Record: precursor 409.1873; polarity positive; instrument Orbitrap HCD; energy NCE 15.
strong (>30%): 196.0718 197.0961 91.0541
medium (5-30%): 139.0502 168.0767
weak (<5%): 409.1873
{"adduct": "[M+H]+", "candidate_formulas": "C22H24N4O4 (+0.7 ppm), C14H28F4N4O3S (-4.4 ppm), C15H21FN10O3 (+4.4 ppm), C19H30F2O5S (+4.5 ppm); 66 CHNOPSFCl formulas within 5 ppm", "formula": "C22H24N4O4", "fragments": "197.0961 C14H13O+, 196.0718 C8H10N3O3+, 168.0767 C7H10N3O2+, 139.0502 C6H7N2O2+, 91.0541 C7H7+", "smiles": "COc1nn(C)cc1C(=O)NCC(=O)NCc1ccc(OCc2ccccc2)cc1"}
